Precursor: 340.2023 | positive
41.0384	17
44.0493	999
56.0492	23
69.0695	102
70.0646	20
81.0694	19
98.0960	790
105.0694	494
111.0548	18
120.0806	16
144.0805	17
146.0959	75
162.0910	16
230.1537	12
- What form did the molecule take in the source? [M+H]+
- Monoisotopic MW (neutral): 339.1947
- What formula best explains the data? C20H25N3O2
- Sum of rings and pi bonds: 10
- Give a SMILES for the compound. Cc1ccc(CC(=O)N2CCCC(COc3ncc(C)cn3)C2)cc1
- Instrument: Orbitrap ID-X
- Which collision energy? 60% (normalized)
